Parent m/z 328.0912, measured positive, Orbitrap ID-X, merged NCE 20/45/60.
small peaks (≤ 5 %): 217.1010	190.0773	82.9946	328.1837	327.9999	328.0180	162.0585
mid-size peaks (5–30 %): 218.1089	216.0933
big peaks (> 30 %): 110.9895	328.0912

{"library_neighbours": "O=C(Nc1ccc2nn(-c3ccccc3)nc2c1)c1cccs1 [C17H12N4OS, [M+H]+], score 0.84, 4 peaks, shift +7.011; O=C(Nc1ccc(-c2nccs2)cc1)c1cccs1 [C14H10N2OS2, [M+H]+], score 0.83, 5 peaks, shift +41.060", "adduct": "[M+H]+", "formula": "C17H14FN3OS", "smiles": "O=C(c1ccsc1)N1CCCn2cc(-c3ccccc3F)nc21", "name": "2-(2-FLUOROPHENYL)-8-(THIOPHENE-3-CARBONYL)-5H,6H,7H,8H-IMIDAZO[1,2-A]PYRIMIDINE"}
